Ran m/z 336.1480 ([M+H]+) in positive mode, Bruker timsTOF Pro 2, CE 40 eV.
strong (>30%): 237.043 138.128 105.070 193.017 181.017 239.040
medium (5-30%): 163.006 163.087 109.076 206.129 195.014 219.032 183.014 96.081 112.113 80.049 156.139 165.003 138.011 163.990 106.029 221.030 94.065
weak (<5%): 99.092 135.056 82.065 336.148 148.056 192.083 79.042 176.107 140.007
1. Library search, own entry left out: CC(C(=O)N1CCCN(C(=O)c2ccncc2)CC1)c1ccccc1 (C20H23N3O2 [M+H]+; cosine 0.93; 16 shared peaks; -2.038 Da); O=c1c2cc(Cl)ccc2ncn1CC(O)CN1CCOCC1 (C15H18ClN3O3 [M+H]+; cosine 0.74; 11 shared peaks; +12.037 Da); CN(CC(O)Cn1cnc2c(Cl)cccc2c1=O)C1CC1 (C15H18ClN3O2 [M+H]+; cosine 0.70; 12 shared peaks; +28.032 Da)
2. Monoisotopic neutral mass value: 335.1401
3. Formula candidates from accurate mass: C9H24Cl2FN7O (+1.1 ppm), C17H22ClN3O2 (+2.0 ppm), C14H22FNO7 (+8.0 ppm); 47 CHNOPSFCl formulas within 10 ppm
4. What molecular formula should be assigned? C17H22ClN3O2
5. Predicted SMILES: CC1CCN(CC(O)Cn2cnc3ccc(Cl)cc3c2=O)CC1
